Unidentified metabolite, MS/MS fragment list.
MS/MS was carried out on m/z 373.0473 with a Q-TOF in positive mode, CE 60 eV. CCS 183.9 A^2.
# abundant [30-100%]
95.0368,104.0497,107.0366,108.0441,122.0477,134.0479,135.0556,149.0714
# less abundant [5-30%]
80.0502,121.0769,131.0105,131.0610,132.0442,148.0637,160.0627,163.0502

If [M+H]+ is correct, the neutral compound is 373.0473 - 1.0073 = 372.0400 Da.
Elemental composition C15H11F3N2O4S (+2.3 ppm, RDBE 10), picked from 196 formulas within 10 ppm.
Annotated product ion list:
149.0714 C8H9N2O+, loss of C7H3F3O3S
135.0556 C7H7N2O+, loss of C8H5F3O3S
134.0479 C7H6N2O+, loss of C8H6F3O3S
122.0477 C6H6N2O+, loss of C9H6F3O3S
104.0497 C7H6N+, loss of C8H6F3NO4S
The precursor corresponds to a C15H11F3N2O4S species with structure N(c1ccc2c(c1)NC(=O)C(C)O2)S(=O)(=O)c1ccc(F)c(F)c1F.
